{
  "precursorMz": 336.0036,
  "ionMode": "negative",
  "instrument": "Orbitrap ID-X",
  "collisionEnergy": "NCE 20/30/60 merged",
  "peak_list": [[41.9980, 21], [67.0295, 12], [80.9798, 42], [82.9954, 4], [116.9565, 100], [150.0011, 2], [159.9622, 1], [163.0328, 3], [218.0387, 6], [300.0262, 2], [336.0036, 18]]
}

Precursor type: [M-H]-
Proposed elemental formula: C14H12ClN3OS2
Can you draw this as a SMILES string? C(=O)(NCC(c1cccs1)n1cccn1)c1ccc(Cl)s1
